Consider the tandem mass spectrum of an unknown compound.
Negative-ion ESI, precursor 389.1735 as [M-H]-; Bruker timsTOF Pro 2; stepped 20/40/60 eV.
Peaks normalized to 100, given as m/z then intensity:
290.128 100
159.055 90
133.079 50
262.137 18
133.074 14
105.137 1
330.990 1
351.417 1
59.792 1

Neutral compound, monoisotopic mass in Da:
390.1804
Formula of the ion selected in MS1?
C21H21N6O2-
Major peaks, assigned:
290.128 C18H16N3O-, 159.055 C9H7N2O-
The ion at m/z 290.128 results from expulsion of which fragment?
C3H5N3O
Write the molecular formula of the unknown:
C21H22N6O2
Substructures:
amide; urea; benzene ring
Enter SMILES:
n1nn(-c2cccc(C)c2)cc1C(=O)Nc1ccc2c(c1)N(C(=O)NCC)CC2
